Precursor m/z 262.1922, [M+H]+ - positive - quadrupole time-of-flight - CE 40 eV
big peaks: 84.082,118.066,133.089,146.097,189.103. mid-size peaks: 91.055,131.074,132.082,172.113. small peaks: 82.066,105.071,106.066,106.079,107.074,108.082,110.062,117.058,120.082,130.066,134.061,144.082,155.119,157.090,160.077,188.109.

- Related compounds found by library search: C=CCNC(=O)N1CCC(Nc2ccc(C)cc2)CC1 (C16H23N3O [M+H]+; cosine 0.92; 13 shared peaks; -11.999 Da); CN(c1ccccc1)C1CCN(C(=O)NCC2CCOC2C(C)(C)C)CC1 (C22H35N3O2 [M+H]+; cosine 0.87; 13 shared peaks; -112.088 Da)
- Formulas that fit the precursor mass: C15H23N3O (+3.1 ppm), C8H20FN9 (+9.0 ppm), C12H27N3OS (-9.8 ppm); 6 CHNOPSFCl formulas within 10 ppm
- Anyone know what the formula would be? C15H23N3O
- Key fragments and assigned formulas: 189.103 C11H13N2O+, 133.089 C9H11N+, 84.082 C5H10N+
- Which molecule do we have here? N-ethyl-4-[(4-methylphenyl)amino]piperidine-1-carboxamide
- What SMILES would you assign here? N1(C(=O)NCC)CCC(Nc2ccc(C)cc2)CC1
